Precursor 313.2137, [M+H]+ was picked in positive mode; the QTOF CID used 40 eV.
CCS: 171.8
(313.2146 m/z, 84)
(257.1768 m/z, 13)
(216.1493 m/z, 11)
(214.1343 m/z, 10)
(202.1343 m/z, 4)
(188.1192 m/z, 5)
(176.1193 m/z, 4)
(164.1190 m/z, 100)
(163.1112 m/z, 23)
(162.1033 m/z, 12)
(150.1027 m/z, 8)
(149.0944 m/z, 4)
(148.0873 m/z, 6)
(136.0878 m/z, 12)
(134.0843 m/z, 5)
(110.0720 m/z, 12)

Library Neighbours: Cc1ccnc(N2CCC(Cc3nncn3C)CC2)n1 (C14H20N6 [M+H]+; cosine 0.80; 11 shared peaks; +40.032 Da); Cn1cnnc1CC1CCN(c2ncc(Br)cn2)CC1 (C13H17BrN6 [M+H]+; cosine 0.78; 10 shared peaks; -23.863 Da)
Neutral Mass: 312.2062
Formula: C17H24N6
Fragments: 164.1190 C9H14N3+, 163.1112 C9H13N3+, 162.1033 C9H12N3+, 136.0878 C7H10N3+, 110.0720 C5H8N3+
Smiles: Cc1cc(N2CCC(Cc3nncn3C)CC2)nc(C2CC2)n1
